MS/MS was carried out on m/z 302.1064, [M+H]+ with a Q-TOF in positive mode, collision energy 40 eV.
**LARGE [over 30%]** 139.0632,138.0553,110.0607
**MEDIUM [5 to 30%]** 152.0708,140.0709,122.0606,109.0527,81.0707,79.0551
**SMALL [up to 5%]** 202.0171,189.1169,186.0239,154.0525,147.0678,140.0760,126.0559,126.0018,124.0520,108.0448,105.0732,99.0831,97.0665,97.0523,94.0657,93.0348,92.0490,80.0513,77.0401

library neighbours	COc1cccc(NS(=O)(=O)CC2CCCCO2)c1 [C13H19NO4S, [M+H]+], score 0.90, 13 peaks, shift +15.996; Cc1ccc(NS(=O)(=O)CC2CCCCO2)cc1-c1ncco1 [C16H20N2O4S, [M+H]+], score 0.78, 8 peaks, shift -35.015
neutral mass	301.0984
formula	C13H19NO5S
smiles	COc1cc(O)cc(NS(=O)(=O)CC2CCCCO2)c1
